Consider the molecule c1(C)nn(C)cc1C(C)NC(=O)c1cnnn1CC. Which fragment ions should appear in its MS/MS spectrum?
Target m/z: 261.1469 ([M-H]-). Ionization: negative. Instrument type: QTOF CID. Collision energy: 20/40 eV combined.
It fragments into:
"m/z (Th)","I","Annotation"
"68.0517","54",""
"96.0563","39","C4H6N3-"
"106.0421","5","C5H4N3-"
"136.0644","6",""
"164.0818","58","C8H10N3O-"
"233.1162","25","C10H13N6O-"
"261.1470","100","C12H17N6O-"
